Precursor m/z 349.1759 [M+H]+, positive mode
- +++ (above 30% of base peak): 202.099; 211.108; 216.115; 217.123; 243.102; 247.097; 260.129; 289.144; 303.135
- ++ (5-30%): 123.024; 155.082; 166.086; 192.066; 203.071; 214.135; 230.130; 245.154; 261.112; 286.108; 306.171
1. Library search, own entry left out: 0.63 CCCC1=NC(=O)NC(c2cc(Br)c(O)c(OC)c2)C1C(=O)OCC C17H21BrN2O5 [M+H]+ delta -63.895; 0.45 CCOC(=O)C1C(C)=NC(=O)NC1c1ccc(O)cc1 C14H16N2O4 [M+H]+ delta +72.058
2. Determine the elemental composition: C18H24N2O5
3. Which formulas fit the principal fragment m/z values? 303.135 C16H19N2O4+; 289.144 C17H21O4+; 247.097 C14H15O4+; 243.102 C15H15O3+; 217.123 C14H17O2+; 216.115 C14H16O2+; 211.108 C10H15N2O3+; 202.099 C13H14O2+
4. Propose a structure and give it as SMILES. CCCC1=C(C(=O)OCC)C(c2cccc(OC)c2OC)NC(=O)N1
5. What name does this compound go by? ethyl 4-(2,3-dimethoxyphenyl)-2-oxo-6-propyl-1,2,3,4-tetrahydropyrimidine-5-carboxylate
6. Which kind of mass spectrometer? Orbitrap ID-X
7. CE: NCE 20
